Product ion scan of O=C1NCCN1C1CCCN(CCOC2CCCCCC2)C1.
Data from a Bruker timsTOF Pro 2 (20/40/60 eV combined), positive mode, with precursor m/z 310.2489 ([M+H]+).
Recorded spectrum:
mass | Relative
---: | ---:
82.065 | 2
84.081 | 7
99.055 | 2
100.076 | 5
110.097 | 12
113.071 | 2
128.107 | 44
196.145 | 9
214.155 | 19
224.201 | 5
310.249 | 100
Ion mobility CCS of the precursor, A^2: 176.9
